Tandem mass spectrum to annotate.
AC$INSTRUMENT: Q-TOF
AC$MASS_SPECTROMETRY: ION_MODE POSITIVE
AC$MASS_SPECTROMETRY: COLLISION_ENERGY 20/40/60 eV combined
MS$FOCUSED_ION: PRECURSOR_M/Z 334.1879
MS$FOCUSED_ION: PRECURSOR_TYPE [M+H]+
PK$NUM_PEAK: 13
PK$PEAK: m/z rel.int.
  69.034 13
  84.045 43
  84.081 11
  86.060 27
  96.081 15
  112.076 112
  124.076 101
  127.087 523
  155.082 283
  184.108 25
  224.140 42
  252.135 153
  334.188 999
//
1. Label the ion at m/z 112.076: C6H10NO+
2. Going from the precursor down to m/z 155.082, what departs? C9H13N3O
3. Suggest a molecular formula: C16H23N5O3
4. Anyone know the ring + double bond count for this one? 8
5. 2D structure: CC1(C)NC(=O)N(CCN2CCC(c3nc(C4CC4)no3)C2)C1=O
